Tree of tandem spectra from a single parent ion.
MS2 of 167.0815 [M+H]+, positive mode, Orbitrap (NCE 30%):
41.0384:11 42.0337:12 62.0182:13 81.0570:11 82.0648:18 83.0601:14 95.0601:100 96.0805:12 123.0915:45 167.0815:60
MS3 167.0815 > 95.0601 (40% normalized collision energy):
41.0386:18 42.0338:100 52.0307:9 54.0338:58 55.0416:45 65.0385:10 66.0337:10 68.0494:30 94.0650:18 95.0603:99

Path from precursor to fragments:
C8H11N2O2+ -(C3H4O2)-> C5H7N2+
FORMULA	C8H10N2O2
SMILES	c1(C(=O)O)c(C2CC2)cnn1C
